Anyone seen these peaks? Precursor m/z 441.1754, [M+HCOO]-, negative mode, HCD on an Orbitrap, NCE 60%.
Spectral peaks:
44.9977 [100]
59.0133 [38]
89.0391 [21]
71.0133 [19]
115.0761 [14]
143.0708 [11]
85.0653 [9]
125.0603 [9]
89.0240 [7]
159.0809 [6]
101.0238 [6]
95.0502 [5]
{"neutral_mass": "396.1784", "precursor_ion": "C21H29O10-", "fragments": "115.0761 C6H11O2-; 89.0391 C7H5-; 71.0133 C3H3O2-; 59.0133 C2H3O2-; 44.9977 CHO2-", "diagnostic_ions": "59.0133 = acetate or sugar cross-ring ion", "formula": "C20H28O8", "rdbe": "7", "class": "Lipids and lipid-like molecules / Fatty Acyls", "groups": "alcohol; glycoside; alkyne", "smiles": "CC=CC#CC#CC(O)C(C=CCCCO)OC1OC(CO)C(O)C(O)C1O", "name": "Lobetyolin", "reported_from": "Platycodon grandiflorus, Codonopsis pilosula, Pratia nummularia, Codonopsis clematidea, among others"}
